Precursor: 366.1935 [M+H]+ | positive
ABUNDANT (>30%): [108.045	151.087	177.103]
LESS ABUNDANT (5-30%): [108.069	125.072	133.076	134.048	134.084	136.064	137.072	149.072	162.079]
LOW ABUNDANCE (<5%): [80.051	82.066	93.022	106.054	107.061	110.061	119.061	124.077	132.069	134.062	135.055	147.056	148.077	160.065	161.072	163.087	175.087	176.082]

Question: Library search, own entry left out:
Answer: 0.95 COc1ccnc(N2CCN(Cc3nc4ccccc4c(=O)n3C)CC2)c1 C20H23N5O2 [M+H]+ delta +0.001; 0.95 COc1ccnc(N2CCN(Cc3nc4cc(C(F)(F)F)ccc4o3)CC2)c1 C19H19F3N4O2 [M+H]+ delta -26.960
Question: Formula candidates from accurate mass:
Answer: C15H26F3N5S (+0.3 ppm), C20H23N5O2 (+2.9 ppm), C19H27NO6 (+6.5 ppm); 39 CHNOPSFCl formulas within 10 ppm
Question: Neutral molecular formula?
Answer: C20H23N5O2
Question: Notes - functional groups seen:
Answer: methoxy, tertiary amine, benzene ring, pyridine, piperazine
Question: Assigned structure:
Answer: COc1ccnc(N2CCN(CCc3nc(-c4ccccc4)no3)CC2)c1
Question: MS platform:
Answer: Bruker timsTOF Pro 2
Question: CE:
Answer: 60 eV
Question: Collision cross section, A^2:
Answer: 182.0
